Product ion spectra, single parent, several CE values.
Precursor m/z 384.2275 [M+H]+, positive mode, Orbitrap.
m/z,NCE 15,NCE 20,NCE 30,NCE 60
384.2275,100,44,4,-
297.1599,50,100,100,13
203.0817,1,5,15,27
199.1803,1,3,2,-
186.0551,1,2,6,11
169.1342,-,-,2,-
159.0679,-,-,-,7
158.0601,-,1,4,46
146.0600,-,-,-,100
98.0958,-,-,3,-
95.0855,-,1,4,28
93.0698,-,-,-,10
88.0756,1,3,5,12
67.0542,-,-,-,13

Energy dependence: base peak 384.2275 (C22H30N3O3+) at low CE -> 146.0600 (C9H8NO+) at high CE.
Question: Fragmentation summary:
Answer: 297.1599 C18H21N2O2+, 203.0817 C11H11N2O2+, 186.0551 C11H8NO2+, 158.0601 C10H8NO+, 146.0600 C9H8NO+, 95.0855 C7H11+, 93.0698 C7H9+, 88.0756 C4H10NO+
Question: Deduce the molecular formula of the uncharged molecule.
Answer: C22H29N3O3
Question: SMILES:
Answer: O=C(Cn1ccc(=O)c2ccccc21)NCC1(N2CCOCC2)CCCCC1
